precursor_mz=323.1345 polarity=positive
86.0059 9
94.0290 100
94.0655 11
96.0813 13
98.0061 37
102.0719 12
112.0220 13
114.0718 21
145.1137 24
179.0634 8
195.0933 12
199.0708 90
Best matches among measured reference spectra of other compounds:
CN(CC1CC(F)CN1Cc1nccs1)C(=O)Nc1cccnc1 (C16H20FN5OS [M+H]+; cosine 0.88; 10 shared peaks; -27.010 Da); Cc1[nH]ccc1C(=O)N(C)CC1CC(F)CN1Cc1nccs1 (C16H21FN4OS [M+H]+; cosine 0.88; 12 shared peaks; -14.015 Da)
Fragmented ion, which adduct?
[M+H]+
Formula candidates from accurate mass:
C14H26O4S2 (-0.1 ppm), C15H19FN4OS (+2.7 ppm), C13H21F2N2O3P (+4.5 ppm), C17H17F3N2O (-6.4 ppm), C7H18ClF3N8O (+8.7 ppm); 48 CHNOPSFCl formulas within 10 ppm
Q: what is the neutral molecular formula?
C15H19FN4OS
List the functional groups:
amide, tertiary amine, pyrrolidine, thiazole
Write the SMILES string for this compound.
CN(CC1CC(F)CN1Cc1nccs1)C(=O)c1cc[nH]c1
Structure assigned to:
N-{[(2S,4S)-4-fluoro-1-[(1,3-thiazol-2-yl)methyl]pyrrolidin-2-yl]methyl}-N-methyl-1H-pyrrole-3-carboxamide
Instrument:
Bruker timsTOF Pro 2
Collision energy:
40 eV
CCS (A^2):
169.0
